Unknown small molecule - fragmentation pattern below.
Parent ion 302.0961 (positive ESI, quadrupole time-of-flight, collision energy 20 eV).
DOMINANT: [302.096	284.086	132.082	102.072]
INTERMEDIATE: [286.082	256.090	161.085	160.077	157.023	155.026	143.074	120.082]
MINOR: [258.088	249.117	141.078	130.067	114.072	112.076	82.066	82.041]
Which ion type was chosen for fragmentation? [M+H]+
Q: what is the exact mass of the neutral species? 301.0881
Which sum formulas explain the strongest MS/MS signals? 284.086 C14H16ClFNO2+, 155.026 C8H8ClO+, 132.082 C6H11FNO+, 120.082 C5H11FNO+, 102.072 C5H9FN+
Write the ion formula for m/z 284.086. C14H16ClFNO2+
Molecular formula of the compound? C14H17ClFNO3
Please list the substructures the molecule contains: amide; alcohol; benzene ring; pyrrolidine; aryl chloride
Structure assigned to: 2-(4-chloro-3-methylphenoxy)-1-[(2S,4S)-4-fluoro-2-(hydroxymethyl)pyrrolidin-1-yl]ethan-1-one
Annotation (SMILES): Cc1cc(OCC(=O)N2CC(F)CC2CO)ccc1Cl
